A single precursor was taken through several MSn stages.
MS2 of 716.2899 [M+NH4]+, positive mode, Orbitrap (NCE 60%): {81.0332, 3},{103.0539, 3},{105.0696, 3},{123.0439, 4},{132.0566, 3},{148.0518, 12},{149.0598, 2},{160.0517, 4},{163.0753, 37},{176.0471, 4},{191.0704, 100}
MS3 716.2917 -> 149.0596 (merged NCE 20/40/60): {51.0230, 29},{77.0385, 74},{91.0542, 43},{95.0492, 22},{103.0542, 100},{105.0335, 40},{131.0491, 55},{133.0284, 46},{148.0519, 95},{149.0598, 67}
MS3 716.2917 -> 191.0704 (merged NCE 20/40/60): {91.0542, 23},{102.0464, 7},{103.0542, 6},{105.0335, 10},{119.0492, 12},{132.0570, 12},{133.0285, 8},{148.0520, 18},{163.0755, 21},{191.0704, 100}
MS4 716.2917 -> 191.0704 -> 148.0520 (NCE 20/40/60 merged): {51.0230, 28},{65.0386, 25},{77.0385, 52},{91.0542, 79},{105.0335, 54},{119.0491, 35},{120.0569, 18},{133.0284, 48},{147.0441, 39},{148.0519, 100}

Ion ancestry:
C36H46NO14+ -(C27H37NO12)-> C9H9O2+
C36H46NO14+ -(C25H35NO11)-> C11H11O3+ -(C2H3O)-> C9H8O2+
Proposed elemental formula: C36H42O14
Chemical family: Phenylpropanoids and polyketides > Diarylheptanoids > Linear diarylheptanoids
Identify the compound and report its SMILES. COc1ccc(C=CC(=O)OCC2OC(OC(CCc3ccc(O)c(O)c3)CC(=O)CCc3ccc(O)c(O)c3)C(O)C(O)C2O)cc1OC
